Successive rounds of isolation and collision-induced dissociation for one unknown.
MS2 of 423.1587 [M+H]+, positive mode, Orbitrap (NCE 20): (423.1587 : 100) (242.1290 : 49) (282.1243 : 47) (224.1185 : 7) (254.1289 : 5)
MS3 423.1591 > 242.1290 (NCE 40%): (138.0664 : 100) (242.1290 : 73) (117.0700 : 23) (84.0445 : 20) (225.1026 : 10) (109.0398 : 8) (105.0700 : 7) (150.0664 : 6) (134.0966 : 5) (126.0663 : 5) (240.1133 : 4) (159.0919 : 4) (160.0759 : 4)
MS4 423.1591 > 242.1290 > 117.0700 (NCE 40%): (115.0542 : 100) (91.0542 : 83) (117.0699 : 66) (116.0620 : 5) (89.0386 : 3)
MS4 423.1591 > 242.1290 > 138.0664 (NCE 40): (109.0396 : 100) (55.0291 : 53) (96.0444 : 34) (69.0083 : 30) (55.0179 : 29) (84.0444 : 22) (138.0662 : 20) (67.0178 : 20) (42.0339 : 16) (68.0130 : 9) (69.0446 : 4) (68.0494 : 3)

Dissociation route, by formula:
C23H24ClN4O2+ -(C9H8ClNO)-> C14H16N3O+ -(C5H7N3O)-> C9H9+
C23H24ClN4O2+ -(C9H8ClNO)-> C14H16N3O+ -(C8H8)-> C6H8N3O+
Assigned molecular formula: C23H23ClN4O2. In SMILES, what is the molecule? Cc1ccc(NC(=O)COc2cc(C)nc(N3CCc4ccccc4C3)n2)c(Cl)c1.
